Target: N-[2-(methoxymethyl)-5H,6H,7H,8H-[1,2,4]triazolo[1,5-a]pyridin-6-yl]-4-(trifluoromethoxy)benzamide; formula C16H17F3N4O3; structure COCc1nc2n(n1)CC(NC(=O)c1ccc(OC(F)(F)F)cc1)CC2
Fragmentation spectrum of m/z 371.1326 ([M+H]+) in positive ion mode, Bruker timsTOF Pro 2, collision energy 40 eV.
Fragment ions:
	134.0725;100
	189.0175;16
	270.0744;6
Ion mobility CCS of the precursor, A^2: 187.6
